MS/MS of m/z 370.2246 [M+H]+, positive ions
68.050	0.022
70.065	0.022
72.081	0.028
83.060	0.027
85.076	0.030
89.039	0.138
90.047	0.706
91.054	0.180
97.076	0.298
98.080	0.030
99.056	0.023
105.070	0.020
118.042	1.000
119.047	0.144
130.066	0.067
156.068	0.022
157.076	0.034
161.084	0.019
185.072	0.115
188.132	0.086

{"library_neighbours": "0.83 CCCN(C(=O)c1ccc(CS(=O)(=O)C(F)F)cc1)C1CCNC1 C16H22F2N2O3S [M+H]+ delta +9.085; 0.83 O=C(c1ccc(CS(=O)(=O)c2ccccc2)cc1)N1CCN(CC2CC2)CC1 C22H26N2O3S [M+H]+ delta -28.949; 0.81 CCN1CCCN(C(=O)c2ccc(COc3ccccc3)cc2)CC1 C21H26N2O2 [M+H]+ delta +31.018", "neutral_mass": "369.2165", "candidate_formulas": "C14H33Cl2N7 (-0.3 ppm), C17H28FN5O3 (-0.8 ppm), C20H27N5O2 (+2.3 ppm); 34 CHNOPSFCl formulas within 10 ppm", "formula": "C20H27N5O2", "precursor_ion": "C20H28N5O2+", "fragments": "97.076 C5H9N2+; 90.047 C7H6+; 89.039 C7H5+", "smiles": "CC(C)NC(=O)CN1CCN(C(=O)c2ccc(Cn3ccnc3)cc2)CC1", "instrument": "Bruker timsTOF Pro 2", "collision_energy": "60 eV", "ccs": "189.7"}
